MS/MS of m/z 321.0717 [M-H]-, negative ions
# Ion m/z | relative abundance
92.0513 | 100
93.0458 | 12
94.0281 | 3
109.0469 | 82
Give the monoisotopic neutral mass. 322.0787. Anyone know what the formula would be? C15H15FN2O3S. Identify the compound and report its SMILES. O=C(CS(=O)(=O)c1ccccn1)NCCc1ccc(F)cc1. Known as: N-[2-(4-fluorophenyl)ethyl]-2-(pyridine-2-sulfonyl)acetamide. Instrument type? Bruker timsTOF Pro 2. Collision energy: 40 eV. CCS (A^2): 173.6.
